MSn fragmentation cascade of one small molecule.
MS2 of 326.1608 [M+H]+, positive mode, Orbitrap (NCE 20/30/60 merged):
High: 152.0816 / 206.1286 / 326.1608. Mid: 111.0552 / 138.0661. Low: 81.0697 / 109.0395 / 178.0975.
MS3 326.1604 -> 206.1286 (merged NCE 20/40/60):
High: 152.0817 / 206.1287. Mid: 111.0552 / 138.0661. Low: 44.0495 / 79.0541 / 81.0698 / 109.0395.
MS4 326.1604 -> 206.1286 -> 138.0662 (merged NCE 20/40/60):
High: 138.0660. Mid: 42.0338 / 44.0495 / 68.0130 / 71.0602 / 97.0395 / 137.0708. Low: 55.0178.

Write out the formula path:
C17H20N5O2+ -(C6H4N2O)-> C11H16N3O+ -(C5H8)-> C6H8N3O+
Best-fit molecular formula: C17H19N5O2. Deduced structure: COc1cc(N2CCCC(COc3cc(C#N)ccn3)C2)ncn1. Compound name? 2-{[1-(6-methoxypyrimidin-4-yl)piperidin-3-yl]methoxy}pyridine-4-carbonitrile.
